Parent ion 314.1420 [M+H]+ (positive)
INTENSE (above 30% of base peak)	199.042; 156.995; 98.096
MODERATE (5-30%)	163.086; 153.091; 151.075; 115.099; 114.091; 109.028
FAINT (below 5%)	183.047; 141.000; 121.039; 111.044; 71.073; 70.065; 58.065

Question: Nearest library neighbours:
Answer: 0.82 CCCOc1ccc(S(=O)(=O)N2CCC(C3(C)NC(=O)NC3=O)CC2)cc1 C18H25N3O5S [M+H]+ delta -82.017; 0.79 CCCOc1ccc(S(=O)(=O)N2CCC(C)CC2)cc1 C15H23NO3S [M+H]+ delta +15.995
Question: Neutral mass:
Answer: 313.1348
Question: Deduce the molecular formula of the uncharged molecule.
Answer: C15H23NO4S
Question: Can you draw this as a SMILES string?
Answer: CCCOc1ccc(S(=O)(=O)N2CC(C)OC(C)C2)cc1
Question: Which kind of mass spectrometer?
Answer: Orbitrap ID-X
Question: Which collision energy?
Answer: 30% (normalized)
